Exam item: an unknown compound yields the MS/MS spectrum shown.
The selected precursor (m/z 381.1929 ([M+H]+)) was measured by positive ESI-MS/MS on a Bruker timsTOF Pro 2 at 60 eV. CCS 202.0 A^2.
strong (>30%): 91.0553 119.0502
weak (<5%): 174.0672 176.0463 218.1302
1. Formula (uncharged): C21H24N4O3
2. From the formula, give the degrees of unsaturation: 12
3. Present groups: amide, benzene ring, pyridine
4. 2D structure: Cc1ccccc1C(=O)NC(CC(C)C)C(=O)Nc1cnc2onc(C)c2c1
